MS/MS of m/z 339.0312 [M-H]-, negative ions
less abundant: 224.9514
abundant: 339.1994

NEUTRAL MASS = 340.0381
CANDIDATE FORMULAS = C15H14Cl2N2O3 (+1.0 ppm), C14H14ClN2O4P (+1.5 ppm), C12H10F2N6S2 (+2.5 ppm), C13H10ClFN4O4 (+3.0 ppm); 67 CHNOPSFCl formulas within 5 ppm
FORMULA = C15H14Cl2N2O3
FRAGMENTS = 224.9514 C10H3Cl2O2-
NAME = (2S)-1-[2-(6,7-dichloro-1-benzofuran-3-yl)acetyl]pyrrolidine-2-carboxamide
SMILES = NC(=O)C1CCCN1C(=O)Cc1coc2c(Cl)c(Cl)ccc12
INSTRUMENT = Orbitrap ID-X
COLLISION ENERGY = NCE 20%
